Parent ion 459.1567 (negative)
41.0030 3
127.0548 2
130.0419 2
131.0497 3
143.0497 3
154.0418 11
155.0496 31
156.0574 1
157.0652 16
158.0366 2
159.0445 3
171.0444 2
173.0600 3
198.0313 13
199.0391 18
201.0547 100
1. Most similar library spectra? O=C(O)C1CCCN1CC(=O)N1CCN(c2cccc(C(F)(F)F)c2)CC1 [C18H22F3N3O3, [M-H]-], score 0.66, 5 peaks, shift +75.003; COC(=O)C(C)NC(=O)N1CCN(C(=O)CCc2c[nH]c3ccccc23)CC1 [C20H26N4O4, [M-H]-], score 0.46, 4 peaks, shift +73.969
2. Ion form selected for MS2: [M-H]-
3. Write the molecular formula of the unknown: C26H24N2O6
4. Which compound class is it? Organic acids and derivatives > Carboxylic acids and derivatives
5. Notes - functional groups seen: carboxylic acid; amide; benzene ring; indole
6. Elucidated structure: CC(Oc1ccc2c3c(c(=O)oc2c1)CCC3)C(=O)NC(Cc1c[nH]c2ccccc12)C(=O)O
7. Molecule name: EiM07-17155
8. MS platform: Orbitrap ID-X, MSn scans merged into one pseudo-MS2
9. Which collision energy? merged NCE 20/30/40/60
